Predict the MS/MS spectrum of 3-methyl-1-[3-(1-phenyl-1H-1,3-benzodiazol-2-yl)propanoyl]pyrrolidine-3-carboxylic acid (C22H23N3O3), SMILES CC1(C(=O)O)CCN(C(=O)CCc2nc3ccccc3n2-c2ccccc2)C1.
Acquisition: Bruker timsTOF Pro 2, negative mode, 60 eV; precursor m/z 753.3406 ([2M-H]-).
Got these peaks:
128.071  84 "C6H10NO2-" | 171.056  2 "C10H7N2O-" | 219.093  5 "C15H11N2-" | 221.109  25 "C15H13N2-" | 247.088  27 "C16H11N2O-" | 264.114  10 "C16H14N3O-" | 332.177  29 "C21H22N3O-" | 376.166  100 "C22H22N3O3-"
CCS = 266.9
